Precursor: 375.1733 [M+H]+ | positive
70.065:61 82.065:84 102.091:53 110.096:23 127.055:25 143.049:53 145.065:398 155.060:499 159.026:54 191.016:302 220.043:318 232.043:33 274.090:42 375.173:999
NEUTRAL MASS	374.1664
CANDIDATE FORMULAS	C20H26N2O3S (-1.0 ppm), C20H23F5O (-2.4 ppm), C12H25ClF2N6O3 (+4.1 ppm); 45 CHNOPSFCl formulas within 5 ppm
FORMULA	C20H26N2O3S
DIAGNOSTIC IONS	70.065 = pyrrolinium (proline/pyrrolidine immonium)
GROUPS	methoxy, tertiary amine, sulfonamide, benzene ring, piperidine, pyrrolidine
SMILES	COC1CCN(C2CCN(S(=O)(=O)c3cccc4ccccc34)CC2)C1
INSTRUMENT	Orbitrap ID-X
COLLISION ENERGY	stepped or merged NCE 20/45/60
